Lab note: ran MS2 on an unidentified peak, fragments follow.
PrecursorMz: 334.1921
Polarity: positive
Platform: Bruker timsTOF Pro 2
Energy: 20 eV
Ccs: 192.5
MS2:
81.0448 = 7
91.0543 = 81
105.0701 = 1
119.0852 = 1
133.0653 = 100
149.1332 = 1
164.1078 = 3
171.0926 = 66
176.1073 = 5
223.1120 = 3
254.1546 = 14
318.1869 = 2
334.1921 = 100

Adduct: [M+H]+
Neutral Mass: 333.1841
Precursor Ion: C21H24N3O+
Fragments: 176.1073 C11H14NO+, 171.0926 C11H11N2+, 133.0653 C9H9O+, 91.0543 C7H7+, 81.0448 C4H5N2+
Diagnostic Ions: 91.0543 = benzyl/tropylium
Formula: C21H23N3O
Rdbe: 12
Groups: amide, benzene ring, pyrazole
Smiles: Cc1ccc(C(=O)N(C)Cc2cnn(Cc3ccccc3)c2)cc1C
